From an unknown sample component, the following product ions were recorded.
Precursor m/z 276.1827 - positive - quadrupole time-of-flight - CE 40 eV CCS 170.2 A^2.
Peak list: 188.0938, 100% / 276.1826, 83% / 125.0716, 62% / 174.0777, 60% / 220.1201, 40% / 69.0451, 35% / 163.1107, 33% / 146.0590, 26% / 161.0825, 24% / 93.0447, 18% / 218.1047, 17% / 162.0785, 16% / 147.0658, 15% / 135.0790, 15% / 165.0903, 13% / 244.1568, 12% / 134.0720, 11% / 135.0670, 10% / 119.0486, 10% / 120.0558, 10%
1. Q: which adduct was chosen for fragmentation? [M+H]+
2. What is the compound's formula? C14H21N5O
3. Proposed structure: c1cncn1-c1cc(N(CCOC)CC(C)C)ncn1
